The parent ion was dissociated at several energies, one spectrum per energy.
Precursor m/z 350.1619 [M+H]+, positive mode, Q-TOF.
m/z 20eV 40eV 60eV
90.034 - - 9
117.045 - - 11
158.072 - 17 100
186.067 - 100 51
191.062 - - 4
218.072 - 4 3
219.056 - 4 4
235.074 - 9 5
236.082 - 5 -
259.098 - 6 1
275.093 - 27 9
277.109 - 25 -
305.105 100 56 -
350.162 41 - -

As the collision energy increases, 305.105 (C17H13N4O2+) gives way to 158.072 (C9H8N3+) as the dominant ion.
Fragments: 305.105 C17H13N4O2+, 277.109 C16H13N4O+, 275.093 C16H11N4O+, 186.067 C10H8N3O+, 158.072 C9H8N3+, 117.045 C7H5N2+
Formula: C19H19N5O2
Smiles: Cc1nc(-c2cccc(C(=O)Nc3cccc(C(=O)N(C)C)c3)c2)n[nH]1
